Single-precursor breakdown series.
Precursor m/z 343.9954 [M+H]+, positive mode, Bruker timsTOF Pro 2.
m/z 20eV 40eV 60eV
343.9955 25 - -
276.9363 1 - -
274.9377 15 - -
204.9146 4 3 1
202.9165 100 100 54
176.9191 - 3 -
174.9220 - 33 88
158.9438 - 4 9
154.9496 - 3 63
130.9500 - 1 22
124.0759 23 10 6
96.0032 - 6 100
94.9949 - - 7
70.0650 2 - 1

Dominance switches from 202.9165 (C6H4BrOS+) to 96.0032 (C5H4S+) across the collision energy range.
FRAGMENTS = 274.9377 C9H8BrO3S+, 202.9165 C6H4BrOS+, 174.9220 C5H4BrS+, 154.9496 C6H4Br+, 124.0759 C7H10NO+, 96.0032 C5H4S+
FORMULA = C13H14BrNO3S
SMILES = C#CCN(C)C(=O)CCS(=O)(=O)c1cccc(Br)c1
NAME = 3-(3-bromobenzenesulfonyl)-N-methyl-N-(prop-2-yn-1-yl)propanamide
